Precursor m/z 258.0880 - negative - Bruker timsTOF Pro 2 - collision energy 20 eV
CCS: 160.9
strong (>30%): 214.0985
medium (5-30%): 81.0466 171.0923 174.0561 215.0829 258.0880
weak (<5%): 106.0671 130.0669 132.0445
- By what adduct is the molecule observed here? [M-H]-
- Which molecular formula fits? C13H13N3O3
- Can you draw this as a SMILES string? Cc1cc(C(=O)Nc2ccc(C(=O)O)c(C)c2)n[nH]1
- What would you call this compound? 2-methyl-4-(5-methyl-1H-pyrazole-3-amido)benzoic acid
